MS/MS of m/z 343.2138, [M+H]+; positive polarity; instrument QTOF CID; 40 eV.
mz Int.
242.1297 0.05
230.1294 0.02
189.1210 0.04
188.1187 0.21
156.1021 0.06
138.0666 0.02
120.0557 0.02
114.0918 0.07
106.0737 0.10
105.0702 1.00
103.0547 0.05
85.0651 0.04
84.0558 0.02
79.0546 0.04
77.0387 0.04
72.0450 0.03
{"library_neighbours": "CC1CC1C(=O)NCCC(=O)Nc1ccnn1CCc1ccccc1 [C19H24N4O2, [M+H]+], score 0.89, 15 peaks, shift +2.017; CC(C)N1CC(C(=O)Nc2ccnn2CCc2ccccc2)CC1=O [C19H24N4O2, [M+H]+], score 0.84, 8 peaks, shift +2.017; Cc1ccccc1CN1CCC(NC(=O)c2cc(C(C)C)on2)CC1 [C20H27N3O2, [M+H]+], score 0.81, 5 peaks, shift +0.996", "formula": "C19H26N4O2", "rdbe": "9", "smiles": "CC(C)(C)C(=O)NCCC(=O)Nc1ccnn1CCc1ccccc1"}
